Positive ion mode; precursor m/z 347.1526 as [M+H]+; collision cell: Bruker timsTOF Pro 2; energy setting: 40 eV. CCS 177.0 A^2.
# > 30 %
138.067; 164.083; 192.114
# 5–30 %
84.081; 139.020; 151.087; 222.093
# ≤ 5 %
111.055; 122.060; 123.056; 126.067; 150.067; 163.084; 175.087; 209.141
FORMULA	C17H19FN4O3
NAME	2-fluoro-6-hydroxy-N-[1-(4-methyl-3-oxo-3,4-dihydropyrazin-2-yl)piperidin-3-yl]benzamide
SMILES	Cn1ccnc(N2CCCC(NC(=O)c3c(O)cccc3F)C2)c1=O
